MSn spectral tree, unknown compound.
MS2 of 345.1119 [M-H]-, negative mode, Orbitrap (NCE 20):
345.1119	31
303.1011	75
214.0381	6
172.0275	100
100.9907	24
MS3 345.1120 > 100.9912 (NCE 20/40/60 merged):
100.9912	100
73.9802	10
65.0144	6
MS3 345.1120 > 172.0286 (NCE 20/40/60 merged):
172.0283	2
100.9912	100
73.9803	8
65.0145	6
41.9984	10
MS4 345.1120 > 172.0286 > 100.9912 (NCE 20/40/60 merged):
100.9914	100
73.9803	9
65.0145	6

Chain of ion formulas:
C17H18ClN4O2- -(C14H16N2O2)-> C3H2ClN2-
C17H18ClN4O2- -(C11H11NO)-> C6H7ClN3O- -(C3H5NO)-> C3H2ClN2-
Question: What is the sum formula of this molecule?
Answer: C17H19ClN4O2
Question: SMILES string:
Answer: CC(=O)N1CCC(NC(=O)CCn2cc(Cl)cn2)c2ccccc21
